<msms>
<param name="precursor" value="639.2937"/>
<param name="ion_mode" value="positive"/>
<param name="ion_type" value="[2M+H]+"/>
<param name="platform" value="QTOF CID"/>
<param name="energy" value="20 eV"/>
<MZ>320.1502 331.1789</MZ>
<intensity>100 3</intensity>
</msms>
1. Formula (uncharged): C17H21NO5
2. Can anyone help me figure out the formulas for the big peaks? 320.1502 C17H22NO5+
